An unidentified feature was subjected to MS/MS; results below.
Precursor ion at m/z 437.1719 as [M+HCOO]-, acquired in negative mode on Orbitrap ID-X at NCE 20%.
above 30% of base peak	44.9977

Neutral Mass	392.1736
Precursor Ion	C24H25N2O6-
Formula	C23H24N2O4
Rdbe	13
Groups	amide; benzene ring
Smiles	NC(=O)c1cccc(C(=O)N2Cc3cc4c(cc3C3(CCCC3)C2)OCCO4)c1
